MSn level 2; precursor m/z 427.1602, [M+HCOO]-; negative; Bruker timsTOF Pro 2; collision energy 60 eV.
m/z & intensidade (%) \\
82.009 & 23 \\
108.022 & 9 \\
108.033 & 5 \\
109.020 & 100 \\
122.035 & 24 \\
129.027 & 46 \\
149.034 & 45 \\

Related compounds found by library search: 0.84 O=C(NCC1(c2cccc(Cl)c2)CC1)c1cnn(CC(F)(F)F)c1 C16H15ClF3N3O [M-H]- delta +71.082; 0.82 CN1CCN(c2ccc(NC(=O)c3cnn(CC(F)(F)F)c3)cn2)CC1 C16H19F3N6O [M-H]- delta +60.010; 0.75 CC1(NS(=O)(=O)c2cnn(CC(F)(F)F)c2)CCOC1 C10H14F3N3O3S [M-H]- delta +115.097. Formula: C18H21F3N4O2. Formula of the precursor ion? C19H22F3N4O4-. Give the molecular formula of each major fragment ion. 149.034 C5H4F3N2-; 129.027 C5H3F2N2-; 122.035 C5H4N3O-; 109.020 C5H2FN2-; 108.033 C5H4N2O-. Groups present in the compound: amide, tertiary amine, benzene ring, morpholine, pyrazole, trifluoromethyl. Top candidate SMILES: O=C(NCC(c1ccccc1)N1CCOCC1)c1cnn(CC(F)(F)F)c1.
